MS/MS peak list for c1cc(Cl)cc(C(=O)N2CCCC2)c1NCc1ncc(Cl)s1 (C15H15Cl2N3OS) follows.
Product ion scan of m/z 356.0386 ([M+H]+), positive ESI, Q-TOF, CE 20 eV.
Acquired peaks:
strong (>30%): 72.081 284.965 356.039
medium (5-30%): 98.060 131.967 237.079 338.028
weak (<5%): 168.022 224.070 320.062
CCS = 178.7
